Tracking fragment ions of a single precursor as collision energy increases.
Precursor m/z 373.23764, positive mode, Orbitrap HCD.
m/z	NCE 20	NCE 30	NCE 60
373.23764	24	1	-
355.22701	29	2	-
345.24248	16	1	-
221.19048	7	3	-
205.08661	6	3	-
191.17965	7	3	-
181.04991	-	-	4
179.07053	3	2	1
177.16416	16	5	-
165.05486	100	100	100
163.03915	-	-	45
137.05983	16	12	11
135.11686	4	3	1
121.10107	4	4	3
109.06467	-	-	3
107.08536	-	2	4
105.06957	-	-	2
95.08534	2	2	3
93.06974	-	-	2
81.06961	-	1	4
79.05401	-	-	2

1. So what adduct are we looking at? [M+H]+
2. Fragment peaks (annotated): 355.22701 C23H31O3+, 345.24248 C22H33O3+, 177.16416 C13H21+, 165.05486 C9H9O3+, 163.03915 C9H7O3+, 137.05983 C8H9O2+
3. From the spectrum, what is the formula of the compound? C23H32O4
4. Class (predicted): Organooxygen compounds / Carbonyl compounds
5. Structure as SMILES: c1(O)c(C=O)c(C)cc(O)c1CC=C(C)CCC1(C)C(C)CCC(=O)C1C
6. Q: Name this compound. LL-Z1272.Episilon
